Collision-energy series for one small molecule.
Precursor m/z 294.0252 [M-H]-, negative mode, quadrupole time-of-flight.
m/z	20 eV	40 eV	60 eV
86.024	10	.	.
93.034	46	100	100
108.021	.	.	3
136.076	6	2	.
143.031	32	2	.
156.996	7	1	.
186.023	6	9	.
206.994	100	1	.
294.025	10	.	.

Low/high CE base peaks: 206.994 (C7H5F2O3S-) / 93.034 (C6H5O-).
Fragments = 206.994 C7H5F2O3S-; 143.031 C7H5F2O-; 93.034 C6H5O-
Formula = C10H11F2NO5S
Smiles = CN(CC(=O)O)S(=O)(=O)c1ccccc1OC(F)F
